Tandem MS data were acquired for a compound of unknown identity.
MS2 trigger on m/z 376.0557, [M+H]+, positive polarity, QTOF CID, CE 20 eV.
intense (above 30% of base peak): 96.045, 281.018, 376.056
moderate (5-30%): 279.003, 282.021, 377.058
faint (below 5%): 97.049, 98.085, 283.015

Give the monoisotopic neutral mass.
375.0478
Which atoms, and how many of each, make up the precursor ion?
C14H19ClN3O3S2+
Interpreted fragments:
281.018 C9H14ClN2O2S2+, 279.003 C9H12ClN2O2S2+, 98.085 C5H10N2+, 96.045 C5H6NO+
Can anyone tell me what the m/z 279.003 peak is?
C9H12ClN2O2S2+
Precursor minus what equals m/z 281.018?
C5H5NO
Neutral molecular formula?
C14H18ClN3O3S2
In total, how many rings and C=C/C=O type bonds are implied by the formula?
7
Anyone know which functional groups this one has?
tertiary amine; sulfonamide; thiophene; aryl chloride
Annotated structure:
Cc1ncc(CN2CCCN(S(=O)(=O)c3ccc(Cl)s3)CC2)o1
